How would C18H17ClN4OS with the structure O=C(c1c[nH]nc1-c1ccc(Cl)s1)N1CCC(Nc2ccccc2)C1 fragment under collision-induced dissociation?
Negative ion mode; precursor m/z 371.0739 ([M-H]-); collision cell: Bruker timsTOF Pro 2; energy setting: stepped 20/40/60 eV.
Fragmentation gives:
105.976 5
172.982 13 C8HN2OS-
242.039 5 C12H8N3OS-
335.097 50 C18H15N4OS-
371.074 100 C18H16ClN4OS-
Collision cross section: 187.5
